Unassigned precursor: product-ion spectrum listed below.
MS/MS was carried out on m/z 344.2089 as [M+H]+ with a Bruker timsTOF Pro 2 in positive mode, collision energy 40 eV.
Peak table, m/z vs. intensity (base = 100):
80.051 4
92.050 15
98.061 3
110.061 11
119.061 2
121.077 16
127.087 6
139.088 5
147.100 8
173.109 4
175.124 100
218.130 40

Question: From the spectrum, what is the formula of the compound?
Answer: C18H25N5O2
Question: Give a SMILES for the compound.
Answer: Cc1noc(C)c1CNC(=O)NC1CCN(Cc2ccncc2)CC1
Question: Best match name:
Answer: 3-[(3,5-dimethyl-1,2-oxazol-4-yl)methyl]-1-{1-[(pyridin-4-yl)methyl]piperidin-4-yl}urea
